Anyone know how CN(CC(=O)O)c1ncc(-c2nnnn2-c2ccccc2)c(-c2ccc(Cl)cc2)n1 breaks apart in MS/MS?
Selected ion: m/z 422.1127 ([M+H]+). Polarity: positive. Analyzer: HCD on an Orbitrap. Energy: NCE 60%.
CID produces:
BIG PEAKS (over 30%): 156.0678, 242.0477 [C13H9ClN3+], 257.0584, 271.1083, 285.1135, 292.0634, 305.0589, 314.1398, 319.0745, 334.0852, 335.1051, 348.1004
